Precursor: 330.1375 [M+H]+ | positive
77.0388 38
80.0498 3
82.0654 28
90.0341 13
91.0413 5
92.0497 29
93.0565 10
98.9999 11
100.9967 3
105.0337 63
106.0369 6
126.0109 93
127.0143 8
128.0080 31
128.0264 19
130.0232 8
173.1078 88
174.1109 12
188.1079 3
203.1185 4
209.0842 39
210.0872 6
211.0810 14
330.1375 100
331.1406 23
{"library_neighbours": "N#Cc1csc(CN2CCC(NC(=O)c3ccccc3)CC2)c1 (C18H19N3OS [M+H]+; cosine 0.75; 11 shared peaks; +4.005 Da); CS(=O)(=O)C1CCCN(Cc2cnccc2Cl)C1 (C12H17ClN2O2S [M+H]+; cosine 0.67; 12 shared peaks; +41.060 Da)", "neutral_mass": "329.1295", "formula": "C18H20ClN3O", "fragments": "209.0842 C11H14ClN2+, 173.1078 C11H13N2+, 126.0109 C6H5ClN+, 105.0337 C7H5O+, 77.0388 C6H5+", "diagnostic_ions": "105.0337 = benzoyl; 77.0388 = phenyl", "rdbe": "10", "smiles": "O=C(NC1CCN(Cc2cnccc2Cl)CC1)c1ccccc1", "instrument": "Bruker timsTOF Pro 2", "collision_energy": "stepped 20/40/60 eV", "ccs": "176.8"}
